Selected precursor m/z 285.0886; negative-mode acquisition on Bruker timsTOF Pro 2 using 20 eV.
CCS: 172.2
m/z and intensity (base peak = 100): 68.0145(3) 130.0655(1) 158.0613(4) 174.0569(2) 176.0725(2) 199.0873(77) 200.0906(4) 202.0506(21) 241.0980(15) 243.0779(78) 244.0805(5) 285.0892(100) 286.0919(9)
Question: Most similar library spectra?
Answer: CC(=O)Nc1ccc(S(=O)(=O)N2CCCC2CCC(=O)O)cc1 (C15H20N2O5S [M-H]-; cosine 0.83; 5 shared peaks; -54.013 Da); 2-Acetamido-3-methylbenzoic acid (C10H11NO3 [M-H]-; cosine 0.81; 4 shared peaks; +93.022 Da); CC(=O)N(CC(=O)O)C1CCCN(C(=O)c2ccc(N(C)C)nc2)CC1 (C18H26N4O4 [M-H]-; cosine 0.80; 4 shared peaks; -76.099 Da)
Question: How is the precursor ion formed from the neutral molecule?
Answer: [M-H]-
Question: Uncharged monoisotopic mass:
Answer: 286.0954
Question: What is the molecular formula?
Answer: C15H14N2O4
Question: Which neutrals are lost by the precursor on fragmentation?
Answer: CO2 (carbon dioxide) to 241.0980
Question: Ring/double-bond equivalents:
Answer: 10
Question: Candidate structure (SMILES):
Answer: O=C(O)c1ccc2c(c1)CN(C(=O)Cc1ccon1)CC2
Question: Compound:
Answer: 2-[2-(1,2-oxazol-3-yl)acetyl]-1,2,3,4-tetrahydroisoquinoline-7-carboxylic acid
